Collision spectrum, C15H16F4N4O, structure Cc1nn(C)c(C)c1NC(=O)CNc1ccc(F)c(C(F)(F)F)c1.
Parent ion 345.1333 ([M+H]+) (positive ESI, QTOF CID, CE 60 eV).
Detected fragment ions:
30-100%: [192.0437 [C8H6F4N+]; 109.0763 [C6H9N2+]; 145.0263 [C7H4F3+]]
5-30%: [110.0812; 138.1028 [C7H12N3+]; 121.0763; 95.0606 [C5H7N2+]; 152.0820 [C7H10N3O+]; 124.0874 [C6H10N3+]; 123.0484; 164.0245; 163.0168 [C7H3F4+]; 107.0604 [C6H7N2+]; 122.0408; 80.0498 [C5H6N+]; 83.0608; 82.0651; 172.0375; 152.0314]
Ion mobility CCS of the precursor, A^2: 176.9
